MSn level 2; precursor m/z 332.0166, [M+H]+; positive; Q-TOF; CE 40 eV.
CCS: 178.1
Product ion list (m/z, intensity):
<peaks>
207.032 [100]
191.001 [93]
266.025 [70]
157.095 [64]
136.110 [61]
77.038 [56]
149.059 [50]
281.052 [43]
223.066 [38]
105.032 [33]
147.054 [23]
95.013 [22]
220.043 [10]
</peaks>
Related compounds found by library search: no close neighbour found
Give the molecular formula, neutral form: C13H14ClNO3S2
SMILES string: COc1ccccc1CCNS(=O)(=O)c1ccc(Cl)s1
Record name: 5-chloro-N-[2-(2-methoxyphenyl)ethyl]thiophene-2-sulfonamide
